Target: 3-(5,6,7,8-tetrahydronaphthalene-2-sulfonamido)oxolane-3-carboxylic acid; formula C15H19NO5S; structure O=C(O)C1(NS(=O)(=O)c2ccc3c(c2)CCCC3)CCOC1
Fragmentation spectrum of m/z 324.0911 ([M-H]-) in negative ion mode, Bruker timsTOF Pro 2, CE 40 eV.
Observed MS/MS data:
(195.0487 : 100) <C10H11O2S->
(210.0601 : 33) <C10H12NO2S->
(131.0872 : 23) <C10H11->
(63.9627 : 9) <O2S->
(250.0914 : 6) <C13H16NO2S->
(147.0815 : 4)
(146.0971 : 3)
